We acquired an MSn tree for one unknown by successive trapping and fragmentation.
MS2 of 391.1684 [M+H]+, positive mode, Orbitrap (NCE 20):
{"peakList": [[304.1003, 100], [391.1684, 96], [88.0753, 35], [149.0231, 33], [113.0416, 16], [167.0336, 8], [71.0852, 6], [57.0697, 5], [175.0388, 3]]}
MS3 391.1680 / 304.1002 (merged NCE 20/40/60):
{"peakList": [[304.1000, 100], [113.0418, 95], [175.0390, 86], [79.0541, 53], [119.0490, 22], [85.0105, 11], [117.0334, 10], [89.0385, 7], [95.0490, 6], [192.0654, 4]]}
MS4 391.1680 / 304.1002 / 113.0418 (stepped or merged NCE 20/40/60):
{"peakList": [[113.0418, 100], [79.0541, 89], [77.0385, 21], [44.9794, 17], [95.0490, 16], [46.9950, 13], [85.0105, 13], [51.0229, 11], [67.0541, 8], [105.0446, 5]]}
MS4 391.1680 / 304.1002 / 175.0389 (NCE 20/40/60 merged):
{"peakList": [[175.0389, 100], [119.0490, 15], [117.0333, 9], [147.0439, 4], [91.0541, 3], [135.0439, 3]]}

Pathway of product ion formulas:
C20H27N2O4S+, minus C4H9NO gives C16H18NO3S+, minus C10H9NO3 gives C6H9S+
C20H27N2O4S+, minus C4H9NO gives C16H18NO3S+, minus C6H11NS gives C10H7O3+
1. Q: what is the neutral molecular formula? C20H26N2O4S
2. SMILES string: COc1cccc2cc(C(=O)NCC3(N4CCOCC4)CCSCC3)oc12
